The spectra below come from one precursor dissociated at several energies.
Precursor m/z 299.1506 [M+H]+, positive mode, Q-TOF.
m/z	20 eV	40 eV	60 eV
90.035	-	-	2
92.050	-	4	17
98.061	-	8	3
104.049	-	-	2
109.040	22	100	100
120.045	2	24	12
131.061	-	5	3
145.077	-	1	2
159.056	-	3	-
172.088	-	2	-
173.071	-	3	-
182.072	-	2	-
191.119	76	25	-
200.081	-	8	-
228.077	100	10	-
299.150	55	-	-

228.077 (C12H10N3O2+) rules the low-energy spectrum, and 109.040 (C5H5N2O+) rules the high-energy one.
Major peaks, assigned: 228.077 C12H10N3O2+, 191.119 C11H15N2O+, 120.045 C7H6NO+, 109.040 C5H5N2O+, 92.050 C6H6N+. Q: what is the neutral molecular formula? C16H18N4O2. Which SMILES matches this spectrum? Cc1cc(C(=O)Nc2cccc(C(=O)N3CCCC3)c2)[nH]n1.
